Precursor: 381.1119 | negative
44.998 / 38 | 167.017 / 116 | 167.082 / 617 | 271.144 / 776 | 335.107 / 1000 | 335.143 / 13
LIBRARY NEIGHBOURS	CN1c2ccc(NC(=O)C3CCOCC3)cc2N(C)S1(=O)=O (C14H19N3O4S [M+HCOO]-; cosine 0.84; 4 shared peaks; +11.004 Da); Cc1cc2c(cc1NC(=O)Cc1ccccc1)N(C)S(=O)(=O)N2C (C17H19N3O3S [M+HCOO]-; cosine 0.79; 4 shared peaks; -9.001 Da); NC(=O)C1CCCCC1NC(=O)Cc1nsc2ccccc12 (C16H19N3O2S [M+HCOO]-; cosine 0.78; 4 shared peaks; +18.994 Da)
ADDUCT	[M+HCOO]-
FORMULA	C16H20N2O4S
PRECURSOR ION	C17H21N2O6S-
SMILES	CNC(=O)C1(NC(=O)C2Cc3ccccc3S2(=O)=O)CCCC1
INSTRUMENT	Orbitrap ID-X
COLLISION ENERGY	NCE 20%
